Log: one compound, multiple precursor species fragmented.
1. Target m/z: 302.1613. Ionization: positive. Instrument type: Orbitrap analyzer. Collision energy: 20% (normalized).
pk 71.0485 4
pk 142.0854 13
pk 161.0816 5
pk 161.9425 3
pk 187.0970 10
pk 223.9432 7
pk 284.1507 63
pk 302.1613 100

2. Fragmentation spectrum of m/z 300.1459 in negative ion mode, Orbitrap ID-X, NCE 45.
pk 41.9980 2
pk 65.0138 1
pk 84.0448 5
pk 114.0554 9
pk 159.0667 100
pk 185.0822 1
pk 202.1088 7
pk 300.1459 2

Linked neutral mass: 301.1540 from 302.1613 as [M+H]+; 301.1532 from 300.1459 as [M-H]-
Which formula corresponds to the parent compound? C15H19N5O2
Exercise: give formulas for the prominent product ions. from the [M+H]+ precursor, 284.1507 C15H18N5O+, 187.0970 C10H11N4+, 161.0816 C8H9N4+, 71.0485 C4H7O+
Give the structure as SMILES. n1(-c2cc(NCCNC(=O)C3CCCO3)ncn2)cccc1
